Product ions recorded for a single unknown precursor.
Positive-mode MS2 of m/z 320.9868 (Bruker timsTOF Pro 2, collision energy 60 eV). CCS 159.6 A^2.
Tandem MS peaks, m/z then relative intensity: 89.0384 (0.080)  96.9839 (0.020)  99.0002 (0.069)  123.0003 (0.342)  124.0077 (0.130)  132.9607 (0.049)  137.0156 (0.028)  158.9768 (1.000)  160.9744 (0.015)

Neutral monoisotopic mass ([M+H]+): 320.9868 - 1.0073 = 319.9795 Da
10 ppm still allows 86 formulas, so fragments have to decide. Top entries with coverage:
C11H7Cl2F5O +0.4 ppm, 100%
C12H5ClF4N2S -0.9 ppm, 100%
C10H7ClF5O2P +0.9 ppm, 100%
C11H10Cl2N2O3S +1.9 ppm, 100%
C14H6Cl2F4 +3.9 ppm, 100%
The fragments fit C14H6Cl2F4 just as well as C11H10Cl2N2O3S, but the true formula is C11H10Cl2N2O3S (+1.9 ppm, RDBE 7).
Explaining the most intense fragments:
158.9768 C7H5Cl2+, loss of C4H6N2O3S
123.0003 C7H4Cl+, loss of C4H7ClN2O3S
89.0384 C7H5+, loss of C4H6Cl2N2O3S
Conclusion: 5-{[(2,6-dichlorophenyl)methanesulfonyl]methyl}-3-methyl-1,2,4-oxadiazole, C11H10Cl2N2O3S, c1(CS(=O)(=O)Cc2nc(C)no2)c(Cl)cccc1Cl.
